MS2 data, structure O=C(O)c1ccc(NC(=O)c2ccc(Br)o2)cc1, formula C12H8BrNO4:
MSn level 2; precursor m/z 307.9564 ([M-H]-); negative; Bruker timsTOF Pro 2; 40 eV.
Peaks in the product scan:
- dominant, over 30%: 78.9190
- intermediate, 5 to 30%: 118.0303 92.0510 162.0186
- minor, up to 5%: 136.0398
